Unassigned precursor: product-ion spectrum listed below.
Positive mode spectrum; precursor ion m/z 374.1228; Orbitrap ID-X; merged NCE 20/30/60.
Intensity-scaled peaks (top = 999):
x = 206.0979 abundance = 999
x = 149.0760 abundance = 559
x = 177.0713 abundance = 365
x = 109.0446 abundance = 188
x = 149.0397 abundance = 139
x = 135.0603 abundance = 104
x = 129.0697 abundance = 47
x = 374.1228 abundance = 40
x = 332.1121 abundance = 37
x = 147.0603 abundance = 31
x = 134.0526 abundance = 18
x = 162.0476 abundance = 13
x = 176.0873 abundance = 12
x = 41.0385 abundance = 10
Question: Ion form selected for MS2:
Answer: [M+H]+
Question: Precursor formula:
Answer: C20H21FNO3S+
Question: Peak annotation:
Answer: 206.0979 C12H13FNO+, 177.0713 C11H10FO+, 149.0760 C10H10F+, 149.0397 C9H6FO+, 109.0446 C7H6F+
Question: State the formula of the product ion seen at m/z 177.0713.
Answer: C11H10FO+
Question: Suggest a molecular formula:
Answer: C20H20FNO3S
Question: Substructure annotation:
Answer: ester; ketone; tertiary amine; benzene ring; thiophene; aryl fluoride
Question: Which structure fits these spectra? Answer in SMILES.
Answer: CC(=O)Oc1cc2c(s1)CCN(C(C(=O)C1CC1)c1ccccc1F)C2
Question: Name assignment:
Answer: Prasugrel
